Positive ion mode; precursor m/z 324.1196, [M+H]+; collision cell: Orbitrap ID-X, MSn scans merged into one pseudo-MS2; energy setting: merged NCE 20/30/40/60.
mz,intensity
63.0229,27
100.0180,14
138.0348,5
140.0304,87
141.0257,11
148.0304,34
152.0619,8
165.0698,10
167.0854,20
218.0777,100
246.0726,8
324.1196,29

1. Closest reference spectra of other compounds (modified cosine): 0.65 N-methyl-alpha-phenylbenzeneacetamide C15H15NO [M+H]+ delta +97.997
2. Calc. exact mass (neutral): 323.1122
3. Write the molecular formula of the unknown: C20H15F2NO
4. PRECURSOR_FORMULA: C20H16F2NO+
5. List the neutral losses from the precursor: C6H6 (benzene) to 246.0726
6. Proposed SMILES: c1(F)cccc(F)c1NC(=O)C(c1ccccc1)c1ccccc1
